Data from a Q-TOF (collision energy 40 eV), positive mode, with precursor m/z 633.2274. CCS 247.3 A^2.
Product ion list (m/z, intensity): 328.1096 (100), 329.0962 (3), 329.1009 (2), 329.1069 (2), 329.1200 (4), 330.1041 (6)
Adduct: [2M+Na]+
Formula: C15H19N3O2S
Precursor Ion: C30H38N6NaO4S2+
